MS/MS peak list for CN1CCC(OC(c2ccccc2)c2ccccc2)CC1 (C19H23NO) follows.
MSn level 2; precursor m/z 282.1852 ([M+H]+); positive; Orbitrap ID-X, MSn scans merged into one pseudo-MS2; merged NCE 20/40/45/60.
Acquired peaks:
167.086 100 C13H11+
165.070 68 C13H9+
152.062 47
282.186 25 C19H24NO+
116.107 23 C6H14NO+
163.054 17 C13H7+
164.062 11 C13H8+
114.091 10 C6H12NO+
166.078 10 C13H10+
150.047 9
44.050 9 C2H6N+
115.054 5 C9H7+
128.062 5 C10H8+
126.046 4 C10H6+
151.054 4
139.054 4
141.070 3 C11H9+
162.047 3
161.039 3
169.065 3 C12H9O+
